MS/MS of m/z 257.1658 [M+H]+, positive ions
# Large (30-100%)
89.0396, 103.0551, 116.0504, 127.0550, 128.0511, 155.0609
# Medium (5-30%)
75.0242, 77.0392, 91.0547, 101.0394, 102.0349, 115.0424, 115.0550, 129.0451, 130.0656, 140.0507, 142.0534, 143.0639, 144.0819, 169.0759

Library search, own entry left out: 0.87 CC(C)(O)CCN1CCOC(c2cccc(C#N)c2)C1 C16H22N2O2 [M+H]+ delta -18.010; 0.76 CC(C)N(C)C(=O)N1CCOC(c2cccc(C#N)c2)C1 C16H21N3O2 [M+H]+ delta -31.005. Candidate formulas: C6H21FN8S (-3.4 ppm), C16H20N2O (+3.7 ppm), C10H22F2N2O3 (-5.2 ppm), C6H18F2N8O (+5.3 ppm), C11H20F4N2 (+8.8 ppm); 11 CHNOPSFCl formulas within 10 ppm. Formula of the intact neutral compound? C16H20N2O. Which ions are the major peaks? 155.0609 C10H7N2+, 128.0511 C9H6N+, 116.0504 C8H6N+, 103.0551 C8H7+, 89.0396 C7H5+. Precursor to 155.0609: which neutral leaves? C6H14O. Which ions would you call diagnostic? 91.0547 = benzyl/tropylium, 77.0392 = phenyl. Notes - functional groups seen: tertiary amine; nitrile; benzene ring; morpholine. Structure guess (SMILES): N#Cc1cccc(C2CN(CCC3CC3)CCO2)c1. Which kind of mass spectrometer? Bruker timsTOF Pro 2. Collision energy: 60 eV. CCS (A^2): 168.6.
